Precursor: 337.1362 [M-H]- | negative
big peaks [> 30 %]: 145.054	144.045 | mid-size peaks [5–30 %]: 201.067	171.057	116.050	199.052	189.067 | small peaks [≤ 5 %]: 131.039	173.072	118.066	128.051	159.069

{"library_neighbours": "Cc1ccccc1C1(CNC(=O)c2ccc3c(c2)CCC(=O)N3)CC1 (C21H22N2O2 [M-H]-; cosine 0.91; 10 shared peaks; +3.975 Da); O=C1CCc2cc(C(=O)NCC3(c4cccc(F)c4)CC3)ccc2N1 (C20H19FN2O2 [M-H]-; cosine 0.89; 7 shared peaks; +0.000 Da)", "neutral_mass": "338.1431", "formula": "C20H19FN2O2", "precursor_ion": "C20H18FN2O2-", "smiles": "O=C1CCc2cc(C(=O)NCC3(c4ccc(F)cc4)CC3)ccc2N1", "instrument": "Bruker timsTOF Pro 2", "collision_energy": "60 eV", "ccs": "191.7"}
